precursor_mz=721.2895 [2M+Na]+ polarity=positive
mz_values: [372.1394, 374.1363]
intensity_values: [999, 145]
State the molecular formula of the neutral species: C14H27N3O3S2. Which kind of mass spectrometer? Bruker timsTOF Pro 2. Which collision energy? 60 eV. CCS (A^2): 263.8.
